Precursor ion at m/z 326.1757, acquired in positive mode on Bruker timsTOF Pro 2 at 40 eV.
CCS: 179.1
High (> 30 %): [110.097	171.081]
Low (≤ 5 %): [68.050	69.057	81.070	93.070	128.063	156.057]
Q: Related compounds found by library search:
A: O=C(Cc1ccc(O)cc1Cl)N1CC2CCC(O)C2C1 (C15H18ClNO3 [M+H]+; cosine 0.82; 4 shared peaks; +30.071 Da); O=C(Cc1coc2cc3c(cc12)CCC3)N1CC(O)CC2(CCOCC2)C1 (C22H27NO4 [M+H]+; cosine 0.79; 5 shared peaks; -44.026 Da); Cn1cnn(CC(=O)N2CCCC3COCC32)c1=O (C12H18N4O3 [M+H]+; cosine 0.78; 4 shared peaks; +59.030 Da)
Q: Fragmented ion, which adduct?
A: [M+H]+
Q: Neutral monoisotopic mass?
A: 325.1678
Q: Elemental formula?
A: C20H23NO3
Q: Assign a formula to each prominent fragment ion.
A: 171.081 C12H11O+; 128.063 C10H8+; 110.097 C7H12N+; 81.070 C6H9+; 68.050 C4H6N+
Q: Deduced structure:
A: COc1ccc2cccc(CC(=O)N3CCC(O)(C4CC4)C3)c2c1
